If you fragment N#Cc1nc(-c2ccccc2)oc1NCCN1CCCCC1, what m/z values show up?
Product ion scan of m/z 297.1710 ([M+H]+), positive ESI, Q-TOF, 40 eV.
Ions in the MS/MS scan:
155.1184	100
112.1125	40 <C7H14N+>
141.0455	18 <C9H5N2+>
212.0824	15 <C12H10N3O+>
99.0557	13
169.0406	11 <C10H5N2O+>
98.0968	8 <C6H12N+>
84.0809	5 <C5H10N+>
143.0612	3 <C9H7N2+>
104.0500	2
110.0969	2 <C7H12N+>
CCS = 174.5
